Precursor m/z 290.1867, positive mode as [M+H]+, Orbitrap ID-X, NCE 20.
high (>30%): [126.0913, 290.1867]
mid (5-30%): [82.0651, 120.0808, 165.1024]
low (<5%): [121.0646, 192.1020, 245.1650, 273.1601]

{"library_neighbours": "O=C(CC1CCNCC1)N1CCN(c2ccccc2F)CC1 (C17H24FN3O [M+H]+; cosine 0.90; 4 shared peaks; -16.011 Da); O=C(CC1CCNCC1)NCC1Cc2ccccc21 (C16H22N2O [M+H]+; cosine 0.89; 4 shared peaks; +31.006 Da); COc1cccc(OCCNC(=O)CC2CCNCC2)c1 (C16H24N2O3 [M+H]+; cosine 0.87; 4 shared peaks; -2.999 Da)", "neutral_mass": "289.1790", "formula": "C16H23N3O2", "fragments": "273.1601 C16H21N2O2+; 165.1024 C9H13N2O+; 126.0913 C7H12NO+; 120.0808 C8H10N+; 82.0651 C5H8N+", "neutral_losses": "H3N (ammonia) to 273.1601", "smiles": "NC(=O)C(Cc1ccccc1)NC(=O)CCC1CCNC1", "name": "3-phenyl-2-[3-(pyrrolidin-3-yl)propanamido]propanamide"}
